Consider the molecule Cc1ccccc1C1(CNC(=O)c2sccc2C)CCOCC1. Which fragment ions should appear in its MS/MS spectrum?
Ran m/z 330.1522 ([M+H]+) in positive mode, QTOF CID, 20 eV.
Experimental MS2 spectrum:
30-100% | 125.006 330.152
5-30% | 142.033 143.086 171.117 238.090
0-5% | 97.065
CCS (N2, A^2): 175.6
